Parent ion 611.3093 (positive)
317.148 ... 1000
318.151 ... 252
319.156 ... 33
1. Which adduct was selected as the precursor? [2M+Na]+
2. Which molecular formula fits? C16H18N6
3. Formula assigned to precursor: C32H36N12Na+
4. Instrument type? Bruker timsTOF Pro 2
5. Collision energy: 20 eV
6. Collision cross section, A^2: 272.1
